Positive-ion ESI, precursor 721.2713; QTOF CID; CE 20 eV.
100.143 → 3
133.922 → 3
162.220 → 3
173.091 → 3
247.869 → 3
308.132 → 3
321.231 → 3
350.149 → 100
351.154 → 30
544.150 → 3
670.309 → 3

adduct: [2M+Na]+
formula: C20H19N3O3
groups: amide, methoxy, benzene ring, pyridine
smiles: COC(C)C(=O)Nc1cccc(NC(=O)c2ccc3ccccc3n2)c1
